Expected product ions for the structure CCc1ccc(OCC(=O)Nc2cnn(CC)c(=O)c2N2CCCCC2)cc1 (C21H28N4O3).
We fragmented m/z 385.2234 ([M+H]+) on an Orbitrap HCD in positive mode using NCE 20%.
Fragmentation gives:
221.139  9% C11H17N4O+
223.155  4% C11H19N4O+
385.223  100% C21H29N4O3+
